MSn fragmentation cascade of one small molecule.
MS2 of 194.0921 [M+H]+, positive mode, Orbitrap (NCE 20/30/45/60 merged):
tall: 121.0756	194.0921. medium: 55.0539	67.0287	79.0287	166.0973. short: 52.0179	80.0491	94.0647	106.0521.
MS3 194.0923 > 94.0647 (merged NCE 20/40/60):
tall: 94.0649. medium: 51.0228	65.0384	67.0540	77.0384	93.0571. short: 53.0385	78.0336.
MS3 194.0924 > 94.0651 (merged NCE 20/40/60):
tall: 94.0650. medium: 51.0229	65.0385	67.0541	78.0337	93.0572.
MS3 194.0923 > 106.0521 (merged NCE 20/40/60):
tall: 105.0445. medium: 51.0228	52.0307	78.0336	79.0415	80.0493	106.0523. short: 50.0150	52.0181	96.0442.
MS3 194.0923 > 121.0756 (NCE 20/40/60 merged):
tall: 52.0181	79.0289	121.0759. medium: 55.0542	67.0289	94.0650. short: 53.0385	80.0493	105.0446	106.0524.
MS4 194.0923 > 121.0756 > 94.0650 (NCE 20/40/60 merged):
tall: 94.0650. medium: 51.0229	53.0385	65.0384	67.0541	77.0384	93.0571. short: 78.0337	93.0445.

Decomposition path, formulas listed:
C9H12N3O2+ -(C3H6NO2)-> C6H6N2+
Question: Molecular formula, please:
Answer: C9H11N3O2
Question: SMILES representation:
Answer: C1CCCN1c1cc(C(=O)O)ncn1
